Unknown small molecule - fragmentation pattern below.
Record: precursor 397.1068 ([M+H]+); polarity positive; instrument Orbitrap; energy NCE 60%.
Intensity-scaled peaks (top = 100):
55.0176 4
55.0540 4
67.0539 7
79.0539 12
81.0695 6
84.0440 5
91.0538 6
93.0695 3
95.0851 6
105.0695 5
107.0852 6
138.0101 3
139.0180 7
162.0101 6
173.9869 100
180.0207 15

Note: [M+H]+ assumed; M = 397.1068 - 1.0073 = 396.0995 Da.
There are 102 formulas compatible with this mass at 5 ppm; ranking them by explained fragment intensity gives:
C12H17N10O2PS +0.2 ppm, 100%
C16H18FN4O5P -0.9 ppm, 100%
C17H18ClFN4O4 -1.4 ppm, 100%
C19H22Cl2N2O3 -3.1 ppm, 100%
Result: C19H22Cl2N2O3 (-3.1 ppm, RDBE 9). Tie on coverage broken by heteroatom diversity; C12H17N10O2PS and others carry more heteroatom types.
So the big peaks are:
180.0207 C9H7ClNO+, loss of C10H16ClNO2
173.9869 C7H6Cl2N+, loss of C12H17NO3
162.0101 C9H5ClN+, loss of C10H18ClNO3
107.0852 C8H11+, loss of C11H12Cl2N2O3
91.0538 C7H7+, loss of C12H16Cl2N2O3
79.0539 C6H7+, loss of C13H16Cl2N2O3
67.0539 C5H7+, loss of C14H16Cl2N2O3
Identified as c1c(Cl)cc(Cl)cc1N1CC(C(=O)N2CC(C3CCOCC3)C2)CC1=O (molecular formula C19H22Cl2N2O3).
